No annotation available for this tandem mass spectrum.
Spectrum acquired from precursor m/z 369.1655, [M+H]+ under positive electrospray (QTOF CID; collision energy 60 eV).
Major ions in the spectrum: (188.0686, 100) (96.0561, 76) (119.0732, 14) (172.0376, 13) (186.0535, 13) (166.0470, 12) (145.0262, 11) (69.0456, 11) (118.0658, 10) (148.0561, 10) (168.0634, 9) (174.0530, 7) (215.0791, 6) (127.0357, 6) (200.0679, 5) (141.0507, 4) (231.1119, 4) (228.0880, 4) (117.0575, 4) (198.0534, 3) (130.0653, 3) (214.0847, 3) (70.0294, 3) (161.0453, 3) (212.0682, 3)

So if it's [M+H]+, the molecule itself is 369.1655 - 1.0073 = 368.1582 Da.
Exam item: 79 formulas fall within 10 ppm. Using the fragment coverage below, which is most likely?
C12H21N10O2P -1.2 ppm, 99%
C14H24F3N4O2P -1.8 ppm, 94%
C16H19F3N6O +2.7 ppm, 100%
C18H20N6O3 -4.0 ppm, 97%
We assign C16H19F3N6O, which fits the MS/MS peaks best (+2.7 ppm; RDBE = 9).
Subformula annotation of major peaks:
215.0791 C10H10F3N2+, loss of C6H10N4O
188.0686 C9H9F3N+, loss of C7H11N5O
186.0535 C9H7F3N+, loss of C7H13N5O
174.0530 C8H7F3N+, loss of C8H13N5O
172.0376 C8H5F3N+, loss of C8H15N5O
148.0561 C9H7FN+, loss of C7H13F2N5O
145.0262 C7H4F3+, loss of C9H16N6O
96.0561 C4H6N3+, loss of C12H14F3N3O
69.0456 C3H5N2+, loss of C13H15F3N4O
Verdict: Cn1cnc(CNC(=O)N2CCN(c3cccc(C(F)(F)F)c3)CC2)n1 (formula C16H19F3N6O).
